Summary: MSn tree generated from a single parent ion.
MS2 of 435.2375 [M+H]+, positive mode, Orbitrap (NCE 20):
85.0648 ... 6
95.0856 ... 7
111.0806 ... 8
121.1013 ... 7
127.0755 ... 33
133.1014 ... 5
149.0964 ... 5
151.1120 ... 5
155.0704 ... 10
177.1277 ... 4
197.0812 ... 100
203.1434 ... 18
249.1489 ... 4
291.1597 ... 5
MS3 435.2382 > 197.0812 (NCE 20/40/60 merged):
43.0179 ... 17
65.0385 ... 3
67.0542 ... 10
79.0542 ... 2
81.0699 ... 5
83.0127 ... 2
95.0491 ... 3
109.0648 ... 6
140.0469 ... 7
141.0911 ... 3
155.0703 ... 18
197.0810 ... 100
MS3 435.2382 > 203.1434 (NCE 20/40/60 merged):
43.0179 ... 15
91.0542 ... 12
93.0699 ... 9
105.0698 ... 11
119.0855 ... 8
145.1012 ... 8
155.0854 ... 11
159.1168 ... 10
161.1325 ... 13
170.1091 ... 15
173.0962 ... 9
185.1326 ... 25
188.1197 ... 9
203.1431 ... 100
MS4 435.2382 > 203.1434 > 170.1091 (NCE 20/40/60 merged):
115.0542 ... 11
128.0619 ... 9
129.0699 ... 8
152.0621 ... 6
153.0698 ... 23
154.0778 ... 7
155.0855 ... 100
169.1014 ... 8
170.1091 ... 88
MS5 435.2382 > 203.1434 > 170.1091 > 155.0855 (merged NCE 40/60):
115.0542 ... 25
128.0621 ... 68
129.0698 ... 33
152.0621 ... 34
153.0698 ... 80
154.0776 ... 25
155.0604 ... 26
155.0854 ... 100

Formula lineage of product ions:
C24H35O7+ -(C14H22O3)-> C10H13O4+
C24H35O7+ -(C10H16O6)-> C14H19O+ -(CH5O)-> C13H14+ -(CH3)-> C12H11+
formula	C24H34O7
class	Fatty Acyls / Fatty alcohols
np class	Polyketides / Linear polyketides / Open-chain polyketides
smiles	COc1c(C)c(C(C)(O)C(O)C(C)=CC(C)=CC2(C)OC(C)C3(C)OC23)oc(=O)c1C
name	Verrucosidinol
